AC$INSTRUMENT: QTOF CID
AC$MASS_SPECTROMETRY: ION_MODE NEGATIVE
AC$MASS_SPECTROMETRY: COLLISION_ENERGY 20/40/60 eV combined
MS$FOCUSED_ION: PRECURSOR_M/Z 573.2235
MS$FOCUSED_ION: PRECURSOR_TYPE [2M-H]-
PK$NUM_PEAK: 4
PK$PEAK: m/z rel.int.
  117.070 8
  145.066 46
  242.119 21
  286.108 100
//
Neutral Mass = 287.1158
Formula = C16H17NO4
Fragments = 286.108 C16H16NO4-; 242.119 C15H16NO2-; 145.066 C10H9O-
Smiles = Cc1c(C(=O)N2CCC(C(=O)O)C2)oc2c(C)cccc12
